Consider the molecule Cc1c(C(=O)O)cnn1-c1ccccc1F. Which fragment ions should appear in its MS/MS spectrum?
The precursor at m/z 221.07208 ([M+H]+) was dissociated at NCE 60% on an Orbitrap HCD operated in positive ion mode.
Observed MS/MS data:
103.05387;31%
109.04447;43% C7H6F+
113.03934;29%
122.03972;17%
123.03496;28%
130.06482;17%
135.04761;69%
136.05539;100%
